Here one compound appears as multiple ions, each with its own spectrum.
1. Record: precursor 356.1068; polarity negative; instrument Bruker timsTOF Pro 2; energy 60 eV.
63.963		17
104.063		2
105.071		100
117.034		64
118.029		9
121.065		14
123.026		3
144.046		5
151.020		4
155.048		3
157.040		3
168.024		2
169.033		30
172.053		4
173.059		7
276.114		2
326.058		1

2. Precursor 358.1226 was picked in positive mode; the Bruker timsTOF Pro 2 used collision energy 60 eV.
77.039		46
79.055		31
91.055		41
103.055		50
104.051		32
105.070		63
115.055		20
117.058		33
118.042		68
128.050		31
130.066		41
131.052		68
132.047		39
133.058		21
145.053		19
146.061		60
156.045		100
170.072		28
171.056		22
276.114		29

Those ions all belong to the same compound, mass 357.1141 from 356.1068 as [M-H]-, 357.1153 from 358.1226 as [M+H]+.
Formula	C18H19N3O3S
Fragments	from the [M+H]+ precursor, 156.045 C10H6NO+, 105.070 C8H9+, 103.055 C8H7+, 91.055 C7H7+, 77.039 C6H5+
Smiles	COc1ccccc1-c1cc(NS(=O)(=O)c2ccc(C)cc2C)[nH]n1
Name	N-[3-(2-methoxyphenyl)-1H-pyrazol-5-yl]-2,4-dimethylbenzene-1-sulfonamide
